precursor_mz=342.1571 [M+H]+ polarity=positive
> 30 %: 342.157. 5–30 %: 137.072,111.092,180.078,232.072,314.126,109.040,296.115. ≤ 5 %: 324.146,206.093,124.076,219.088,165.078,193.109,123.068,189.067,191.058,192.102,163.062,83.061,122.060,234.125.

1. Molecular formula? C17H19N5O3
2. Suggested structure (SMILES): O=C(Cc1noc(-c2cc(C)nn2CC)n1)Nc1ccccc1OC
3. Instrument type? Bruker timsTOF Pro 2
4. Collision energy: 20 eV
5. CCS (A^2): 192.6
